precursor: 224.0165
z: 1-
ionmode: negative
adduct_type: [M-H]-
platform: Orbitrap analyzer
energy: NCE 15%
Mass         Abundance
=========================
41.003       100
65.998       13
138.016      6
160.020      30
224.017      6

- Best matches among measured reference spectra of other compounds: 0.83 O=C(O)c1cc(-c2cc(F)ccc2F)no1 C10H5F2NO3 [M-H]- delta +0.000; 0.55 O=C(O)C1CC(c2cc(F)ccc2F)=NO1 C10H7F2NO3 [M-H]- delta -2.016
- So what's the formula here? C10H5F2NO3
- Translate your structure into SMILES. O=C(O)c1cc(-c2c(F)cccc2F)no1
